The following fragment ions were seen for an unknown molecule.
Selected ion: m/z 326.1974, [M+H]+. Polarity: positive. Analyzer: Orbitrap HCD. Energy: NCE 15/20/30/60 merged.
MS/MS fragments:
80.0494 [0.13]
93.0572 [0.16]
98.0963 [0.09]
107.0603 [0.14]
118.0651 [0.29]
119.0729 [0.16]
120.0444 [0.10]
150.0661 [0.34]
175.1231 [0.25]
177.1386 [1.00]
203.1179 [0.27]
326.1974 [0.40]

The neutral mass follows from [M+H]+ as 326.1974 - 1.0073 = 325.1901 Da.
With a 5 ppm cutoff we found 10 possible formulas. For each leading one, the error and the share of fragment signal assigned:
C18H23N5O -0.4 ppm, 100%
C10H25ClFN9 -1.3 ppm, 66%
C15H24FN5O2 -3.9 ppm, 100%
Result: C18H23N5O (-0.4 ppm, RDBE 10). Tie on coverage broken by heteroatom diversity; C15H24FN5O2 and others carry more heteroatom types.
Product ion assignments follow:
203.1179 C12H15N2O+, loss of C6H9N3
177.1386 C11H17N2+, loss of C7H7N3O
175.1231 C11H15N2+, loss of C7H9N3O
150.0661 C7H8N3O+, loss of C11H16N2
119.0729 C8H9N+, loss of C10H15N4O
118.0651 C8H8N+, loss of C10H16N4O
107.0603 C6H7N2+, loss of C12H17N3O
93.0572 C6H7N+, loss of C12H17N4O
80.0494 C5H6N+, loss of C13H18N4O
Confirmed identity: N-[(2-methylpyrimidin-4-yl)methyl]-2-(pyridin-4-yl)azepane-1-carboxamide, C18H23N5O, Cc1nccc(CNC(=O)N2CCCCCC2c2ccncc2)n1
